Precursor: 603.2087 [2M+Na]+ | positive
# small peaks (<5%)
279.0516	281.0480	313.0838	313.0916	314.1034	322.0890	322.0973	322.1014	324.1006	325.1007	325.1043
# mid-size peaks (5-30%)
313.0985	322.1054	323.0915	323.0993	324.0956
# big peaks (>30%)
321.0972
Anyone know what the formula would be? C15H18N2O2S. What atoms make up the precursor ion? C30H36N4NaO4S2+. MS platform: Bruker timsTOF Pro 2. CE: 40 eV. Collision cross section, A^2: 247.1.
